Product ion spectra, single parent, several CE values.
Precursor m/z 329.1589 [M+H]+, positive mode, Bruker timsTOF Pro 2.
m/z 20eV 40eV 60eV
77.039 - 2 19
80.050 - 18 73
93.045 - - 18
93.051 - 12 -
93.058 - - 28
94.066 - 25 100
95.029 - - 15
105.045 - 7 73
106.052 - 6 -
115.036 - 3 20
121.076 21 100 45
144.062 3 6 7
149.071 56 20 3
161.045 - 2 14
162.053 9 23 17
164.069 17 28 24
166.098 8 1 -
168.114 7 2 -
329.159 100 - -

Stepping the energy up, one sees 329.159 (C15H20F3N4O+) lose its lead to 94.066 (C6H8N+).
FORMULA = C15H19F3N4O
SMILES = Cn1ncc(C2CC2)c1C(=O)NCC12CNCC1(C(F)(F)F)C2
